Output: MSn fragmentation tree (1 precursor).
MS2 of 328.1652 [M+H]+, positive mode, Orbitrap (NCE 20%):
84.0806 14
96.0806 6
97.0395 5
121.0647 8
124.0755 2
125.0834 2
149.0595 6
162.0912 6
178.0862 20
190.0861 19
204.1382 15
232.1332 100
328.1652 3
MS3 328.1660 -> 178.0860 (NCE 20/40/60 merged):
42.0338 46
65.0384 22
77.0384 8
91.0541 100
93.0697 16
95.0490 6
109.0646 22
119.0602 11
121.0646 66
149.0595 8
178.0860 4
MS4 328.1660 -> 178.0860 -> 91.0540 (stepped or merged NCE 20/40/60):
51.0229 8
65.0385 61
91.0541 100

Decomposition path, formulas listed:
C18H22N3O3+ -(C8H10N2O)-> C10H12NO2+ -(C3H5NO2)-> C7H7+
formula	C18H21N3O3
smiles	Cc1cccc(OCC(=O)N2CCC(Oc3cnccn3)CC2)c1
